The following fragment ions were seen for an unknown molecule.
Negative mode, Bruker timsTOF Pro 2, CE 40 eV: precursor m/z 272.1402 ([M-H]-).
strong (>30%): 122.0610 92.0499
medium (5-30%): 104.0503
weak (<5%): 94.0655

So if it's [M-H]-, the molecule itself is 272.1402 + 1.0073 = 273.1475 Da.
Formula: C15H19N3O2, -0.9 ppm, RDBE 8 (one of 15 candidates at 10 ppm).
With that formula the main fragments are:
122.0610 C7H8NO-, loss of C8H10N2O
104.0503 C7H6N-, loss of C8H12N2O2
92.0499 C6H6N-, loss of C9H12N2O2
Cleavage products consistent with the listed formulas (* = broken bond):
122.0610 *Nc1cccc(CO)c1
92.0499 *Nc1cccc(*)c1
Correct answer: CN(C)C(=O)c1ccc(CNc2cccc(CO)c2)[nH]1 with formula C15H19N3O2
